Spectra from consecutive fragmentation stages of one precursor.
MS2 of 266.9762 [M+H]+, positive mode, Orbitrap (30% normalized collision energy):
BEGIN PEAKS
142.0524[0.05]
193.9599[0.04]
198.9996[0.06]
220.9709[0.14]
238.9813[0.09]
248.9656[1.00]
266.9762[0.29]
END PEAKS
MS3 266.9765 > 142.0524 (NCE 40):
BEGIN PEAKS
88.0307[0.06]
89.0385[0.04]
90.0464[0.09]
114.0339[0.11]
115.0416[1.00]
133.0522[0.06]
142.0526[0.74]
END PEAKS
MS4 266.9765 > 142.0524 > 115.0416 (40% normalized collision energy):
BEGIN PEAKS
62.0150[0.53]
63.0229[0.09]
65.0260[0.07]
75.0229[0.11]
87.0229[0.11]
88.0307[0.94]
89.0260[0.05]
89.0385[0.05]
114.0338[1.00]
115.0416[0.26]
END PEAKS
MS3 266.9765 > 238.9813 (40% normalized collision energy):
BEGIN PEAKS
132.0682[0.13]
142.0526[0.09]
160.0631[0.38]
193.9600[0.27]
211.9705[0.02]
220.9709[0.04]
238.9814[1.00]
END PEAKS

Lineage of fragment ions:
C10H8BrN2O2+ -(CH2BrO2)-> C9H6N2+ -(CHN)-> C8H5N+
C10H8BrN2O2+ -(CO)-> C9H8BrN2O+
{"formula": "C10H7BrN2O2", "name": "3-(4-bromo-1H-pyrazol-1-yl)benzoic acid", "smiles": "O=C(O)c1cccc(-n2cc(Br)cn2)c1"}
